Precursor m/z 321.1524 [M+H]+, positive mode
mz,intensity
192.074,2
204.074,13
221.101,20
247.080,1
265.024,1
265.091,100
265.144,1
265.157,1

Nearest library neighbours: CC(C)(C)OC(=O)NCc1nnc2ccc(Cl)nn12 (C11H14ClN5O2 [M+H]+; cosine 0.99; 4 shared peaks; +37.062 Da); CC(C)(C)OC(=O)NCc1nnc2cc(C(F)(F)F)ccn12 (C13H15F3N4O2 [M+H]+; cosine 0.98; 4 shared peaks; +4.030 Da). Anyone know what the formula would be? C13H19F3N4O2. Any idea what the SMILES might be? C1C(C(F)(F)F)CCc2nnc(CNC(=O)OC(C)(C)C)n21. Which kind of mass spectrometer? Orbitrap ID-X. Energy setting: NCE 30%.
